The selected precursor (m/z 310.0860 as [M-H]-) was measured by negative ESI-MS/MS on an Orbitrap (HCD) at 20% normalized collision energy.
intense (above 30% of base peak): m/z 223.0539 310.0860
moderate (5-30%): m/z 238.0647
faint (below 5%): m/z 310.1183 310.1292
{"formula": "C13H17N3O4S", "fragments": "238.0647 C10H12N3O2S-, 223.0539 C10H11N2O2S-", "groups": "carboxylic acid, sulfonamide, benzene ring, pyrazole", "smiles": "CC(NS(=O)(=O)c1ccc2c(cnn2C(C)C)c1)C(=O)O"}
